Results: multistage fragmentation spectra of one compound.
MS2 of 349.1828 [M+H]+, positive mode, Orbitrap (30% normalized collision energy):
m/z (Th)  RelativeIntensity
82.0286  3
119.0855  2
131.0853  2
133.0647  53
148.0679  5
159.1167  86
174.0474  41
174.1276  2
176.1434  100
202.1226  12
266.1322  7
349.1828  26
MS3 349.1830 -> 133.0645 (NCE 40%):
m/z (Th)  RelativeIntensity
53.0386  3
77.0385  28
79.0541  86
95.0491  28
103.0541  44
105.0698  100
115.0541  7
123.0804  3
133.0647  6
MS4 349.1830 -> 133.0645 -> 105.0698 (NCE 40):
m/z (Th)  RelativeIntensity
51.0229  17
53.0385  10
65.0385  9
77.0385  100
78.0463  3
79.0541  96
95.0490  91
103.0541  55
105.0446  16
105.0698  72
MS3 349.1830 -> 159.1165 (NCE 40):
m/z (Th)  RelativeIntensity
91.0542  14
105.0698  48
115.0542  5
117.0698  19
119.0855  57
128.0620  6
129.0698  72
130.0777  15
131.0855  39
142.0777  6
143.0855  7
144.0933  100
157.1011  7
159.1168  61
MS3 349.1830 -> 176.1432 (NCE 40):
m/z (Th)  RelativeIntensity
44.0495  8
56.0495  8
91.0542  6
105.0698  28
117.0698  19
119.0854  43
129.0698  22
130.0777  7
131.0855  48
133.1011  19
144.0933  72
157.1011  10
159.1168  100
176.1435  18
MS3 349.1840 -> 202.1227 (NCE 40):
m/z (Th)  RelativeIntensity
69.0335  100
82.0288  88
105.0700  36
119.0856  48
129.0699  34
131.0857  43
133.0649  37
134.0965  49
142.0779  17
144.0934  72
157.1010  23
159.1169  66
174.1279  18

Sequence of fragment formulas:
C18H23F2N4O+ -(C6H8F2N4O)-> C12H15+
C18H23F2N4O+ -(C6H5F2N3O)-> C12H18N+
C18H23F2N4O+ -(C5H7F2N3)-> C13H16NO+
1. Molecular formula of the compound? C18H22F2N4O
2. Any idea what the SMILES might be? Cc1cc(C)cc(C2CCN(C(=O)Nc3cnn(CC(F)F)c3)C2)c1
